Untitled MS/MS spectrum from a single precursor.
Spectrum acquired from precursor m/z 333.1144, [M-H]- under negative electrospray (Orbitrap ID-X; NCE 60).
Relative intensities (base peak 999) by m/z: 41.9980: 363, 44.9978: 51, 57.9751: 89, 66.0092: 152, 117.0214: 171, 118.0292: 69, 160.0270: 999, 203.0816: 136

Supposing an [M-H]- ion, M works out to 333.1144 + 1.0073 = 334.1217 Da.
Candidate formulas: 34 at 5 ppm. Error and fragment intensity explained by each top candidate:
C14H18N6O2S +1.4 ppm, 100%
C9H13F3N10O -2.7 ppm, 93%
C11H16F6N4O -3.5 ppm, 90%
C14H18N6O2S accounts for m/z 57.9751 as CNS-, something the runner-up C9H13F3N10O cannot do.
best_formula=C14H18N6O2S ppm_error=+1.4 rdbe=9
Assign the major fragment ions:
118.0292 C7H4NO-, loss of C7H13N5OS
66.0092 C2N3-, loss of C12H17N3O2S
57.9751 CNS-, loss of C13H17N5O2
41.9980 CNO-, loss of C13H17N5OS; cyanate
Substructures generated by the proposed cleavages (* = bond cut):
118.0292 *NC(=O)c1ccc(*)cc1
Candidate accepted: CCCOc1ccc(C(=O)NC(=S)Nc2nnn(CC)n2)cc1, C14H18N6O2S.
